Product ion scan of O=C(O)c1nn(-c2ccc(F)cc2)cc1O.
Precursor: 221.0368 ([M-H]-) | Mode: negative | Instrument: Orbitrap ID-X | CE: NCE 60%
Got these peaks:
idx	mass/charge	Abund
1	41.9981	58
2	93.0340	52
3	95.0297	999
